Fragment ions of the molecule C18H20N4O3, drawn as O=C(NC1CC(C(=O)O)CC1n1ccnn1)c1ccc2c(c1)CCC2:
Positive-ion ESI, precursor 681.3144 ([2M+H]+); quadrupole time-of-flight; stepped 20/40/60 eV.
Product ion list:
341.1613: 100% "C18H21N4O3+"
313.1549: 7%
179.0935: 7% "C8H11N4O+"
145.0652: 60% "C10H9O+"
117.0705: 2% "C9H9+"
CCS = 252.6
